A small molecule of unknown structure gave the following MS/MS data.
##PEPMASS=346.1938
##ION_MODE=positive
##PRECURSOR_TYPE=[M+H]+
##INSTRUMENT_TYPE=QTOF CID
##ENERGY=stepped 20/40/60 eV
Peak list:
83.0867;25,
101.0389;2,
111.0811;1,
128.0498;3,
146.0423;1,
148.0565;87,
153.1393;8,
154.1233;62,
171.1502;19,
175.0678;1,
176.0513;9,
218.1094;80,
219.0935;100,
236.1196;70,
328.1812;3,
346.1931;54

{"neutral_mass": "345.1853", "precursor_ion": "C19H25FN3O2+", "formula": "C19H24FN3O2", "rdbe": "9", "smiles": "O=C(Cc1c[nH]c2cc(F)ccc12)NCCNC(=O)C1CCCCC1"}
